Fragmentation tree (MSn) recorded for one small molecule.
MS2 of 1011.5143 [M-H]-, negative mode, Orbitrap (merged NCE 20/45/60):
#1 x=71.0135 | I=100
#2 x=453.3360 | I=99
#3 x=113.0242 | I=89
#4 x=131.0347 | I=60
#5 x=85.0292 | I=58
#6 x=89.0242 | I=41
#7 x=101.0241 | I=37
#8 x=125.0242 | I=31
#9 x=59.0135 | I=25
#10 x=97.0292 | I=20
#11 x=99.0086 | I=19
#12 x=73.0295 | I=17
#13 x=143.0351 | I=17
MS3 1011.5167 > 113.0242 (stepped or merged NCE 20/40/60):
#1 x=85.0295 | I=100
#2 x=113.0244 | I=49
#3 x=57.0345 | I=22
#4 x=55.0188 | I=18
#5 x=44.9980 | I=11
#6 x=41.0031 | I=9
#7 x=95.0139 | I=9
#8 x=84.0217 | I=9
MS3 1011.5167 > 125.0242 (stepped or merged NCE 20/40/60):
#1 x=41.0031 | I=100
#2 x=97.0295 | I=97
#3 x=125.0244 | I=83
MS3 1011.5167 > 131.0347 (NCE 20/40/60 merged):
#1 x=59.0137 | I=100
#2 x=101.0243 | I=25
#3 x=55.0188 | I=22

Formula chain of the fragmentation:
C51H79O20- -(C46H74O17)-> C5H5O3-
C51H79O20- -(C45H74O17)-> C6H5O3-
C51H79O20- -(C46H72O16)-> C5H7O4-
Formula	C51H80O20
Smiles	C=C1CCC2(C(=O)O)CCC3(C)C(=CCC4C5(C)CCC(OC6OC(COC7OCC(O)C(OC8OCC(O)C(O)C8O)C7O)C(OC7OCC(O)C(O)C7O)C(O)C6O)C(C)(C)C5CCC43C)C2C1C
